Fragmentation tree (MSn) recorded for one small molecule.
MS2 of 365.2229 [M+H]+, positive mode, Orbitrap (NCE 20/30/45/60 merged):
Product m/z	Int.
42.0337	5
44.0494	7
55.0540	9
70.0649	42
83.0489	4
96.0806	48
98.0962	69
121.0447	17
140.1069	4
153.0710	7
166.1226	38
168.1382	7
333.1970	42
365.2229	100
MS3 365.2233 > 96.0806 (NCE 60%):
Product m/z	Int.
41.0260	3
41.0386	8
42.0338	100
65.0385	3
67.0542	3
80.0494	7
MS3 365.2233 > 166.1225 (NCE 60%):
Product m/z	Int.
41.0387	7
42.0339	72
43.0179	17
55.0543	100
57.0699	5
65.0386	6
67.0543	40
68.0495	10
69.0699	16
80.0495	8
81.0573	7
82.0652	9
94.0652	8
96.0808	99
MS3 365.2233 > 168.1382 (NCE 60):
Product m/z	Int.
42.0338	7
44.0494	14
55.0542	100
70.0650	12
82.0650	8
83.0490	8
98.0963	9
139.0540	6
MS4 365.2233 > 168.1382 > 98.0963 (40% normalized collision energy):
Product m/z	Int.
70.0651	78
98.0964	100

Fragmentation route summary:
C20H30FN2O3+ -(C14H20FNO3)-> C6H10N+
C20H30FN2O3+ -(C10H14FNO2)-> C10H16NO+
C20H30FN2O3+ -(C10H12FNO2)-> C10H18NO+ -(C4H6O)-> C6H12N+
FORMULA: C20H29FN2O3
SMILES: COC(C)(C(=O)NC1CCN(CC2CCOC2)CC1)c1ccccc1F
